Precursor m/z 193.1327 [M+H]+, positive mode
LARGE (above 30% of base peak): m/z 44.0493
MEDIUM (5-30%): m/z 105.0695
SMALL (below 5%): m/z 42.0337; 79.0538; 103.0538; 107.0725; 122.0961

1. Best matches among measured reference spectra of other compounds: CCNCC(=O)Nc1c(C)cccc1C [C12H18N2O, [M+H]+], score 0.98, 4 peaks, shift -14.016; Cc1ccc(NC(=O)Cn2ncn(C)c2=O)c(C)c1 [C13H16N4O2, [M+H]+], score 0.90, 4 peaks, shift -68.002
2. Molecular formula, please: C11H16N2O
3. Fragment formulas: 107.0725 C7H9N+; 105.0695 C8H9+; 44.0493 C2H6N+
4. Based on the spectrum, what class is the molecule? Xylenes
5. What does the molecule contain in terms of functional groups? amide; primary amine; benzene ring
6. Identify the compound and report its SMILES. Cc1cccc(C)c1NC(=O)C(C)N
7. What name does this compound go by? tocainide
8. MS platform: Orbitrap ID-X
9. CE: NCE 60%
